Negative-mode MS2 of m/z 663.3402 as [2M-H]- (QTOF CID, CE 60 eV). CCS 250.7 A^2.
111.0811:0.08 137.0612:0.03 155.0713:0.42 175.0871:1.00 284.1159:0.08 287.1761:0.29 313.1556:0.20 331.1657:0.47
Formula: C18H24N2O4
Smiles: CCC(CC)(CC(=O)Nc1ccc(N2CCCC2=O)cc1)C(=O)O
